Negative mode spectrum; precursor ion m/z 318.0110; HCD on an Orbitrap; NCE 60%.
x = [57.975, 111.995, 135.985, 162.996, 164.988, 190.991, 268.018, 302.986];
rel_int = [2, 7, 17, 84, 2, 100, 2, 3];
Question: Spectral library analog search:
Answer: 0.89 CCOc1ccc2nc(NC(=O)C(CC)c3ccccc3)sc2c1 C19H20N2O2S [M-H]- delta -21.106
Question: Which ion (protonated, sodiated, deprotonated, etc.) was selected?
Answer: [M-H]-
Question: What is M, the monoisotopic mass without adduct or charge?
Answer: 319.0182
Question: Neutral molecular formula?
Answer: C14H10ClN3O2S
Question: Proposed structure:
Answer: COc1ccc2nc(NC(=O)c3cccnc3Cl)sc2c1
